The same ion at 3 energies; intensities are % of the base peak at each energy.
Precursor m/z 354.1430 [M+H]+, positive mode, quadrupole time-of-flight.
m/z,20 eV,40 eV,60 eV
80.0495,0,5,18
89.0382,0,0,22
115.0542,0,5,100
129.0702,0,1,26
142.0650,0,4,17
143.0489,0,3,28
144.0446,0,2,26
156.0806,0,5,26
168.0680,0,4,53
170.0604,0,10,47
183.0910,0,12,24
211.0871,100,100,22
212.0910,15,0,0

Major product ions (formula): 211.0871 C13H11N2O+; 183.0910 C12H11N2+; 168.0680 C11H8N2+; 89.0382 C7H5+; 80.0495 C5H6N+. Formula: C17H18F3N3O2. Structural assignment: c1cccc2oc(-c3nn(C)cc3CN(C)CC(O)C(F)(F)F)cc12.
